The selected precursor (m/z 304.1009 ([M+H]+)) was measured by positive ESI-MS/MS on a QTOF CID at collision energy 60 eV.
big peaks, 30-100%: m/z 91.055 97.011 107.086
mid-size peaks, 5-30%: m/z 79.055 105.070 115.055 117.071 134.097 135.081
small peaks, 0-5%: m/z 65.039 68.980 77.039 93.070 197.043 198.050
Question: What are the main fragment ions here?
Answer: 135.081 C9H11O+; 134.097 C9H12N+; 117.071 C9H9+; 115.055 C9H7+; 107.086 C8H11+; 105.070 C8H9+; 97.011 C5H5S+; 91.055 C7H7+
Question: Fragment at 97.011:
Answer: C5H5S+
Question: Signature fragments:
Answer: 91.055 = benzyl/tropylium; 77.039 = phenyl
Question: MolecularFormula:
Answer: C16H17NO3S
Question: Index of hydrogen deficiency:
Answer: 9
Question: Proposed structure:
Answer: Cc1cc(C)cc(C(NC(=O)Cc2ccsc2)C(=O)O)c1
